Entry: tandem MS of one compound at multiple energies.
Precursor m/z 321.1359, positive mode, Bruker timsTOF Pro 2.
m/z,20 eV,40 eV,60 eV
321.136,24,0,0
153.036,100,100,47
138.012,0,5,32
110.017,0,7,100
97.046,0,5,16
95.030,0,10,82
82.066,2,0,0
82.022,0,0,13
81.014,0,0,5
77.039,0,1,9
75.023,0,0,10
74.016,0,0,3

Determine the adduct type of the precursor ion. [M+H]+
Label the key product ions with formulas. 153.036 C8H6FO2+; 97.046 C6H6F+; 95.030 C6H4F+; 82.022 C5H3F+; 75.023 C6H3+
Assigned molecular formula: C15H17FN4O3
Best-matching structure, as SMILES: COc1ccc(F)cc1C(=O)N1CCC(O)(Cn2ccnn2)C1
